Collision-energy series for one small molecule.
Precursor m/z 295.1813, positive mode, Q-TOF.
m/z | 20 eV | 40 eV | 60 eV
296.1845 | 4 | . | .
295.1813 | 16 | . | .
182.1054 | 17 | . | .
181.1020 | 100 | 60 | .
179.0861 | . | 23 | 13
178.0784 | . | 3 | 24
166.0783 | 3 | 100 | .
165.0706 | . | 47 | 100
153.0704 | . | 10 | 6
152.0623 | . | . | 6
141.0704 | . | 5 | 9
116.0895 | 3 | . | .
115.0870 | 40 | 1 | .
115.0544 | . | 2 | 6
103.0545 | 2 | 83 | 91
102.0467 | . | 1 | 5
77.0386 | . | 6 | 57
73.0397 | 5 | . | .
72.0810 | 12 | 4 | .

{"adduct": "[M+H]+", "formula": "C19H22N2O", "smiles": "O=C(NCC1CC1)NC(Cc1ccccc1)c1ccccc1"}
